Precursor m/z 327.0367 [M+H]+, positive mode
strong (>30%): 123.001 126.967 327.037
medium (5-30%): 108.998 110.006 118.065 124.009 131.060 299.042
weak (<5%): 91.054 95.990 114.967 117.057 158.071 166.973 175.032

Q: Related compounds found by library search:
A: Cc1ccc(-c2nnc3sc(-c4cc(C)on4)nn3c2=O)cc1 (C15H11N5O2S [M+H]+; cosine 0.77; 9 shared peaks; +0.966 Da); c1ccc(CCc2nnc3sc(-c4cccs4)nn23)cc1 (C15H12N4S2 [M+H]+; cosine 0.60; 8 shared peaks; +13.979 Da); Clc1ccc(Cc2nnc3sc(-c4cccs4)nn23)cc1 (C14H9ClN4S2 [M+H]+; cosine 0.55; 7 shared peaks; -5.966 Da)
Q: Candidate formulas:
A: C15H10N4OS2 (-0.6 ppm), C9H7ClN8O4 (+4.7 ppm), C9H8Cl2N10 (-5.0 ppm); 57 CHNOPSFCl formulas within 5 ppm
Q: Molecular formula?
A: C15H10N4OS2
Q: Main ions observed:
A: 299.042 C14H11N4S2+; 91.054 C7H7+
Q: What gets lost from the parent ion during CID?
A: CO (carbon monoxide) to 299.042
Q: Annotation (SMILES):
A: Cc1ccc(-c2nnc3sc(-c4cccs4)nn3c2=O)cc1
Q: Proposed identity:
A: 3-(4-methylphenyl)-7-(2-thienyl)-4H-[1,3,4]thiadiazolo[2,3-c][1,2,4]triazin-4-one
Q: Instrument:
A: Orbitrap ID-X
Q: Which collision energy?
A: NCE 20/45/60 merged
